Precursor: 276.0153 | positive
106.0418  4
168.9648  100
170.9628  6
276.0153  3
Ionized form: [M+H]+
Proposed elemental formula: C11H15BrClN
Into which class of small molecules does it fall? Benzene and substituted derivatives / Phenylmethylamines
What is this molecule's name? DSP 4
SMILES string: CCN(CCCl)Cc1ccccc1Br
Instrument: Orbitrap ID-X
Collision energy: 30% (normalized)
